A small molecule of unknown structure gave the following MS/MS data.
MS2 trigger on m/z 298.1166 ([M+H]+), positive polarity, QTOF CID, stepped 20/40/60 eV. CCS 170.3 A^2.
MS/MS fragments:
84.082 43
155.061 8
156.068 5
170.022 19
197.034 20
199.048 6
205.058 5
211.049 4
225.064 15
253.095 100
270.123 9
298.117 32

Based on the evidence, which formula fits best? C14H14F3N3O
Translate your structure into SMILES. N#Cc1ccc(NC2CCCCNC2=O)cc1C(F)(F)F
